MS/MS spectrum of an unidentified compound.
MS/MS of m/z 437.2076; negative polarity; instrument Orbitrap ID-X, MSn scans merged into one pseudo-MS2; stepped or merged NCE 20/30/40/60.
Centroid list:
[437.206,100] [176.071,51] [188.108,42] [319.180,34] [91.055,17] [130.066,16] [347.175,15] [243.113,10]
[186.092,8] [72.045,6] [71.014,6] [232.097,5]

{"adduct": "[M-H]-", "neutral_mass": "438.2155", "fragments": "319.180 C21H23N2O-; 188.108 C12H14NO-; 176.071 C10H10NO2-", "formula": "C25H30N2O5", "rdbe": "12", "class": "Carboxylic acids and derivatives / Amino acids, peptides, and analogues", "smiles": "CCOC(=O)C(CCc1ccccc1)NC(C)C(=O)N1Cc2ccccc2CC1C(=O)O", "name": "quinapril"}
